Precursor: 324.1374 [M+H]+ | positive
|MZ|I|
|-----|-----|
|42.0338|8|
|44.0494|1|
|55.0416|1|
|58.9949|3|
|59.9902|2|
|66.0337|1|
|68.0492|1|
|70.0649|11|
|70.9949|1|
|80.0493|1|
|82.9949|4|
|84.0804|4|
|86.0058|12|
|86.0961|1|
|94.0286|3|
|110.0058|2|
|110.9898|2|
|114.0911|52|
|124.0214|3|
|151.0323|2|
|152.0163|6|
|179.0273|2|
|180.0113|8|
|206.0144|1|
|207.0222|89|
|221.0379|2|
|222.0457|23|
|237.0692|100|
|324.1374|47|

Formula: C15H21N3O3S
Fragments: 237.0692 C11H13N2O2S+; 222.0457 C10H10N2O2S+; 207.0222 C9H7N2O2S+; 114.0911 C6H12NO+; 70.0649 C4H8N+
Groups: methoxy, tertiary amine, benzene ring, morpholine, thiazole
Smiles: COc1ccc(OC)c2sc(NCCN3CCOCC3)nc12
Instrument: Orbitrap ID-X, MSn scans merged into one pseudo-MS2
Collision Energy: NCE 20/30/40/60 merged
